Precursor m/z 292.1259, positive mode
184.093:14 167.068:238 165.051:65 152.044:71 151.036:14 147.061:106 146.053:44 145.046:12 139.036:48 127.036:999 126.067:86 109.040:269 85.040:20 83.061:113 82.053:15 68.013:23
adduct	[M+H]+
neutral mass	291.1183
formula	C15H15F2N3O
fragments	167.068 C10H9F2+, 165.051 C10H7F2+, 152.044 C9H6F2+, 147.061 C10H8F+, 127.036 C7H5F2+, 126.067 C5H8N3O+, 109.040 C5H5N2O+, 83.061 C4H7N2+
groups	amide, benzene ring, pyrazole, aryl fluoride
smiles	Cc1[nH]ncc1C(=O)NC(c1cc(F)ccc1F)C1CC1
name	N-[cyclopropyl(2,5-difluorophenyl)methyl]-5-methyl-1H-pyrazole-4-carboxamide
instrument	Bruker timsTOF Pro 2
collision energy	40 eV
ccs	176.6
